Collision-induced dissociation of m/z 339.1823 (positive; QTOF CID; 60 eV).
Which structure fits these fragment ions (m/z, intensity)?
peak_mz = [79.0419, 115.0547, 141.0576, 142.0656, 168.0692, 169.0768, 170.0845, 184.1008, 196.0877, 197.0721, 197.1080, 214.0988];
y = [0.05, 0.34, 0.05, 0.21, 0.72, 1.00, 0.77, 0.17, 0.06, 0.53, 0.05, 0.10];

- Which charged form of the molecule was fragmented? [M+H]+
- Formula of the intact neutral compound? C19H22N4O2
- Structure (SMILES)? O=C(NCCCN1CCCC1=O)c1ccc(Nc2ccncc2)cc1
